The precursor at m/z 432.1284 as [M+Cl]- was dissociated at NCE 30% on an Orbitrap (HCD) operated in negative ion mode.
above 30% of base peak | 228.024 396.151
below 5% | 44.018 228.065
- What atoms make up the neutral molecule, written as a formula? C17H21F6N3O
- In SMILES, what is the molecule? FC(F)(F)c1cc(NC(=O)NC2CCCCC2N(C)C)cc(C(F)(F)F)c1
